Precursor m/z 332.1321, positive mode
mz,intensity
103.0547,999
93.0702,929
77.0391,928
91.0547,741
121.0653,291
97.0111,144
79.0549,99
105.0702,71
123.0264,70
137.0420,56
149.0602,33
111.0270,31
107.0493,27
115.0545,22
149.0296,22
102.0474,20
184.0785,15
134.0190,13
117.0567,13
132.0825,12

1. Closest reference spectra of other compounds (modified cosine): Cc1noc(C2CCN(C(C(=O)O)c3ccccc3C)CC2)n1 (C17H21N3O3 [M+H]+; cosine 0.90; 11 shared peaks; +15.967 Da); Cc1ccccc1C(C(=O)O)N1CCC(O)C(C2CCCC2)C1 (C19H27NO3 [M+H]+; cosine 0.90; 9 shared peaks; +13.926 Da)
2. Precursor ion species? [M+H]+
3. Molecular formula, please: C18H21NO3S
4. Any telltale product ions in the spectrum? 91.0547 = benzyl/tropylium; 77.0391 = phenyl
5. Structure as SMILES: Cc1ccccc1C(C(=O)O)N1CC(CO)C(c2ccsc2)C1
6. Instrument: Bruker timsTOF Pro 2
7. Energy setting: 60 eV
8. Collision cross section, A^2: 177.0
